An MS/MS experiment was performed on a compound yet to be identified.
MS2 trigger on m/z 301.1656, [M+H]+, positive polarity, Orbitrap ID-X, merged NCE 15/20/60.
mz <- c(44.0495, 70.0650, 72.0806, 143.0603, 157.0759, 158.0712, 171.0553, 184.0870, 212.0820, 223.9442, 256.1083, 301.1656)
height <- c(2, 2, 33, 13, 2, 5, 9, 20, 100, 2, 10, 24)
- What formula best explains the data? C16H20N4O2
- Structure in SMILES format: c1(C)nn2c3ccccc3n(C)c2c1C(=O)OCCN(C)C
